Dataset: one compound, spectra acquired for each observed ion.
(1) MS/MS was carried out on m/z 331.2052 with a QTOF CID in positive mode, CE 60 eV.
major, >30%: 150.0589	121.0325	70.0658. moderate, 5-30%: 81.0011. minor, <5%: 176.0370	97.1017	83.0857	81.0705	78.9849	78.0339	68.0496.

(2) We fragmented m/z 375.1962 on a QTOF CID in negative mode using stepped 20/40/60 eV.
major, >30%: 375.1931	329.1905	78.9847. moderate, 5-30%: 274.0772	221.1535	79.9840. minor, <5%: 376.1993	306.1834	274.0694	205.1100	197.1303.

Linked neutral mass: 330.1979 from 331.2052 as [M+H]+; 330.1980 from 375.1962 as [M+HCOO]-
Formula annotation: C16H30N2O3S. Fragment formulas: from the [M+HCOO]- precursor, 329.1905 C16H29N2O3S-, 78.9847 CH3O2S-. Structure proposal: CC(C)C1CCC(CNC(=O)N2CCC(S(C)(=O)=O)C2)CC1. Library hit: 3-methanesulfonyl-N-{[4-(propan-2-yl)cyclohexyl]methyl}pyrrolidine-1-carboxamide.
